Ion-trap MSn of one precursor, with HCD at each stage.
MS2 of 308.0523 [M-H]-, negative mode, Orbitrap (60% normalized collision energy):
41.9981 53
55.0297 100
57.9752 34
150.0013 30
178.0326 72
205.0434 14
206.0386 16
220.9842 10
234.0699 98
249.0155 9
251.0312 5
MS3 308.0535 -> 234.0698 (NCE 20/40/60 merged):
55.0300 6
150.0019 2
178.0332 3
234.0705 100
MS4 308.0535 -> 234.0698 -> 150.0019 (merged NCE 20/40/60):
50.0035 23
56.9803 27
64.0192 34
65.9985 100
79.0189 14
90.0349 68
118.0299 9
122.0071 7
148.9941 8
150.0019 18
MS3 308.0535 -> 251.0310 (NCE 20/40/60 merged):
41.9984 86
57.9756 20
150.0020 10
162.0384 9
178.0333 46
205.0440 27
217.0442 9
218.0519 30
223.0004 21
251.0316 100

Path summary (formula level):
C13H14N3O2S2- -(C2H3NO)-> C11H11N2OS2-
1. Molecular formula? C13H15N3O2S2
2. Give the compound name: N-methyl-2-[(4-oxo-5,6,7,8-tetrahydro-3H-[1]benzothiolo[2,3-d]pyrimidin-2-yl)sulfanyl]acetamide
3. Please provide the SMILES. CNC(=O)CSc1nc2sc3c(c2c(=O)[nH]1)CCCC3
